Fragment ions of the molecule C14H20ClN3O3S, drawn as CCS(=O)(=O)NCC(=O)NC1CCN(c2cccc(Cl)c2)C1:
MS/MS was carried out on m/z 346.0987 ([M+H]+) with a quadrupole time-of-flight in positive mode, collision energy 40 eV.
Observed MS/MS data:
180.0579|100 [C10H11ClN+] / 138.0108|22 [C7H5ClN+] / 179.0501|22 / 207.0688|16 [C11H12ClN2+] / 140.0267|16 [C7H7ClN+] / 178.0422|12 [C10H9ClN+] / 145.0890|7 [C10H11N+] / 197.0846|7 [C10H14ClN2+] / 152.0267|6 [C8H7ClN+] / 122.0275|6 [C3H8NO2S+] / 111.0000|5 [C6H4Cl+] / 144.0812|4 [C10H10N+] / 193.0529|3 [C10H10ClN2+] / 130.0651|3 [C9H8N+] / 117.0580|2 [C8H7N+] / 195.0688|2 [C10H12ClN2+]
CCS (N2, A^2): 180.0
